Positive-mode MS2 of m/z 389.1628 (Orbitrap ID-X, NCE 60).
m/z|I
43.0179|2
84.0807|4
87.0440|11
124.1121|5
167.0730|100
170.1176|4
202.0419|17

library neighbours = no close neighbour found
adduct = [M+H]+
candidate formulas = C21H25ClN2O3 (+0.4 ppm), C19H27ClF2N2S (+1.0 ppm), C11H22F6N4O4 (+2.6 ppm), C15H20N10OS (+3.3 ppm); 53 CHNOPSFCl formulas within 5 ppm
formula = C21H25ClN2O3
fragments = 202.0419 C12H9ClN+, 167.0730 C12H9N+, 124.1121 C8H14N+, 87.0440 C4H7O2+, 84.0807 C5H10N+
smiles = O=C(O)CCCN1CCC(OC(c2ccc(Cl)cc2)c2ccccn2)CC1
name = Bepotastine
